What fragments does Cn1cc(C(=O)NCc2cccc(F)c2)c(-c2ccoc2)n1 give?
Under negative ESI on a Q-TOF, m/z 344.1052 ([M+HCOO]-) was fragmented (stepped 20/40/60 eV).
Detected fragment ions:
**above 30% of base peak** 189.054 298.100 [C16H13FN3O2-]
**5-30%** 147.056 [C8H7N2O-]
**below 5%** 104.038 132.032 146.036 [C7H4N3O-] 174.031 [C8H4N3O2-] 255.081
